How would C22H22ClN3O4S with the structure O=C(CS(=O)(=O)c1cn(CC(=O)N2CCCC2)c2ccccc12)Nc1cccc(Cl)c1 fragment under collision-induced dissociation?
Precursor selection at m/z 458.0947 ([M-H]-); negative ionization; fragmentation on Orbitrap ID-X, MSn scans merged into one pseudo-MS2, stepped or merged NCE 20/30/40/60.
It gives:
s (30-100%): 78.986 [CH3O2S-] / 128.051 [C9H6N-] / 142.066 [C10H8N-] / 192.012 [C9H6NO2S-] / 305.097 [C15H17N2O3S-] | m (5-30%): 63.962 [O2S-] / 144.045 / 194.028 [C9H8NO2S-] / 207.036 / 208.044 [C10H10NO2S-] / 254.052 / 458.096 [C22H21ClN3O4S-] | w (0-5%): 179.005 / 255.060 / 303.081 [C15H15N2O3S-] / 331.076 [C16H15N2O4S-]
